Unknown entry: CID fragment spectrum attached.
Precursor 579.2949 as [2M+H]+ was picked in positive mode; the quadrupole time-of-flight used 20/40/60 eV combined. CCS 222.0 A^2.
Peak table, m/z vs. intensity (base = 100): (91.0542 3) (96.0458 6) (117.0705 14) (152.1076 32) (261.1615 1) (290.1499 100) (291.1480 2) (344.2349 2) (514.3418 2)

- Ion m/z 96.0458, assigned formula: C5H6NO+
- What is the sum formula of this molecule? C15H19N3O3
- SMILES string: Cc1cc(CNC(=O)NC(CO)Cc2ccccc2)on1
